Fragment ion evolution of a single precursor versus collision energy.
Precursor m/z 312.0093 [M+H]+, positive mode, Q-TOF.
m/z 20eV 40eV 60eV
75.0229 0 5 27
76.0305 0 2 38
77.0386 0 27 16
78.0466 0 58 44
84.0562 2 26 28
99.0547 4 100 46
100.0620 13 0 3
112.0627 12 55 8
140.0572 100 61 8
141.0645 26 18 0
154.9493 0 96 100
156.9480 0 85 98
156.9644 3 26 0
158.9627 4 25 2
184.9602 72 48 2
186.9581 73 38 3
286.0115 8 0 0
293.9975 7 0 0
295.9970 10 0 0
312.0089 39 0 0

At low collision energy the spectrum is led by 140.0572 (C4H6N5O+); at high energy, 154.9493 (C6H4Br+) takes over.
Q: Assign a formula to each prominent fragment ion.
184.9602 C7H6BrO+; 156.9644 C6H6Br+; 154.9493 C6H4Br+; 140.0572 C4H6N5O+; 112.0627 C3H6N5+; 100.0620 C2H6N5+; 78.0466 C6H6+; 77.0386 C6H5+
Chemical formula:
C10H10BrN5O2
Elucidated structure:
Cn1nnc(NC(=O)COc2ccc(Br)cc2)n1
